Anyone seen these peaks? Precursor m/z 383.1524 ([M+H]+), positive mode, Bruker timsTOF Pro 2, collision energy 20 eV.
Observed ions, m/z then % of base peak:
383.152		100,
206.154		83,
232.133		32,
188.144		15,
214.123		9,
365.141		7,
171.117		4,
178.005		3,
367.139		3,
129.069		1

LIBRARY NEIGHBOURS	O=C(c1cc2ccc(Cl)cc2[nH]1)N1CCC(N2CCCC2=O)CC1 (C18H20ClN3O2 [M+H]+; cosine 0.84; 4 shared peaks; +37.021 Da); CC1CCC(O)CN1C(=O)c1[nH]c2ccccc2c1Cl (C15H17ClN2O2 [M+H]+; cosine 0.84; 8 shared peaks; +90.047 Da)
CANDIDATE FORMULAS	C22H23ClN2O2 (+0.8 ppm), C16H24F2O8 (+3.1 ppm), C17H23ClF4N2O (+4.2 ppm), C15H28ClFN4S2 (+6.1 ppm); 115 CHNOPSFCl formulas within 10 ppm
FORMULA	C22H23ClN2O2
FRAGMENTS	232.133 C14H18NO2+, 206.154 C13H20NO+, 188.144 C13H18N+
SMILES	O=C(c1[nH]c2ccccc2c1Cl)N1CCCC(CO)(Cc2ccccc2)C1
